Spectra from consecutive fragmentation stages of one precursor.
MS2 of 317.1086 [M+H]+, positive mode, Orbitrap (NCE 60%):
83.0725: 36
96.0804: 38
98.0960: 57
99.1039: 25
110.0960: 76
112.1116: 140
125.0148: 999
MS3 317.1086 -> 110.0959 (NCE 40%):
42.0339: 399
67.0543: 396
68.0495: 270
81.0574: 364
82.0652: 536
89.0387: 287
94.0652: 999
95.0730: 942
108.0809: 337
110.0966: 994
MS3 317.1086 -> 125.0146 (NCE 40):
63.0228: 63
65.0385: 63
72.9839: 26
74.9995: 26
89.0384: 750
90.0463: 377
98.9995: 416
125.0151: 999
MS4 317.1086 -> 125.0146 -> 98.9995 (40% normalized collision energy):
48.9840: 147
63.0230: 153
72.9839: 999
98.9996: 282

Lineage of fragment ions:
C14H22ClN2O2S+ -(C7H10ClNO2S)-> C7H12N+
C14H22ClN2O2S+ -(C7H16N2O2S)-> C7H6Cl+ -(C2H2)-> C5H4Cl+
{"formula": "C14H21ClN2O2S", "smiles": "CN1CCC(CNS(=O)(=O)Cc2ccccc2Cl)CC1"}
